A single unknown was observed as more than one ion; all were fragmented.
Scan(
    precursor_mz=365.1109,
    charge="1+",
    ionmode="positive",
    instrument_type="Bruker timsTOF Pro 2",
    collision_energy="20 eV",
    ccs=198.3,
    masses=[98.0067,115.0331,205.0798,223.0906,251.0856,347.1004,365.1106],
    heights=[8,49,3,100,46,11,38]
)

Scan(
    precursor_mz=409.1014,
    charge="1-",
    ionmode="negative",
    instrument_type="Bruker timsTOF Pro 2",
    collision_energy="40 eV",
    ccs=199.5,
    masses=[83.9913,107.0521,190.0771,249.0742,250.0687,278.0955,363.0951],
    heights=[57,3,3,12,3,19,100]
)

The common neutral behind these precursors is 364.1036 from 365.1109 as [M+H]+, 364.1032 from 409.1014 as [M+HCOO]-.
Elemental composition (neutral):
C16H20N4O2S2
Identify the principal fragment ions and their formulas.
from the [M+H]+ precursor, 347.1004 C16H19N4OS2+; 251.0856 C12H15N2O2S+; 223.0906 C11H15N2OS+; 115.0331 C4H7N2S+; 98.0067 C4H4NS+
Top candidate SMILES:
O=C(NCc1nccs1)C1CCC(C(=O)NCc2nccs2)CC1
